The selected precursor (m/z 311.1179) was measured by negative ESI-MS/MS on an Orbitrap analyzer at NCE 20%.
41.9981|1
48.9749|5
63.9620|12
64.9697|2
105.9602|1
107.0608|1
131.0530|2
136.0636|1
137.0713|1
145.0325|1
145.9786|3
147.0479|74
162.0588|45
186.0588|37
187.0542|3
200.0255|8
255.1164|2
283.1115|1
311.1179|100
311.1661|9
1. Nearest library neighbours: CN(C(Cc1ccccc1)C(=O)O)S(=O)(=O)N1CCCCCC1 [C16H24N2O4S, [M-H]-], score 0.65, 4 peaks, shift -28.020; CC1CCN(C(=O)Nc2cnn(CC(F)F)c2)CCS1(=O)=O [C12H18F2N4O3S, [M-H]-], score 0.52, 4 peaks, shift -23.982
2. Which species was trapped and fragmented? [M-H]-
3. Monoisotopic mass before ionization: 312.1256
4. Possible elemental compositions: C13H20N4O3S (-1.4 ppm), C14H13FN8 (+1.5 ppm), C21H16N2O (-3.5 ppm), C15H21ClN2O3 (+3.5 ppm), C13H23ClF2N2S (+4.2 ppm); 18 CHNOPSFCl formulas within 5 ppm
5. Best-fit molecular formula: C13H20N4O3S
6. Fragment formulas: 162.0588 C6H12NO2S-, 147.0479 C6H11O2S-, 63.9620 O2S-
7. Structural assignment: O=C(NS(=O)(=O)C1CCCCC1)c1cn(CC2CC2)nn1
